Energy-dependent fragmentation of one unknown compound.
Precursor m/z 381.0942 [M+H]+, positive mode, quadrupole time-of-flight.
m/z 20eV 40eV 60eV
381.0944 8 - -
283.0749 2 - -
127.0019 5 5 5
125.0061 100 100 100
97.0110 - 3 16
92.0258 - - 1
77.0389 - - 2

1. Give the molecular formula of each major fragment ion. 125.0061 C6H5OS+; 97.0110 C5H5S+
2. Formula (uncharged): C17H20N2O4S2
3. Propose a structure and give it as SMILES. COc1ccc(S(=O)(=O)N2CCN(C(=O)c3sccc3C)CC2)cc1
